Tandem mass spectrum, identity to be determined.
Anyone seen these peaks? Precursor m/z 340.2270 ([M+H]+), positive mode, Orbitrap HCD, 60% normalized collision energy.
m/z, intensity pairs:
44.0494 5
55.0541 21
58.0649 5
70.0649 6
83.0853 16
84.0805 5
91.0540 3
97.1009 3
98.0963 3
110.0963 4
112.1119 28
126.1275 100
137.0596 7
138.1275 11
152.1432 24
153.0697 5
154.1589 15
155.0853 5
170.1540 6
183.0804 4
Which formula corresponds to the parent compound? C22H29NO2
What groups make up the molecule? alcohol, tertiary amine, benzene ring, piperidine
Canonical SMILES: CC1CC(C)CN(CC(O)COc2ccc(-c3ccccc3)cc2)C1
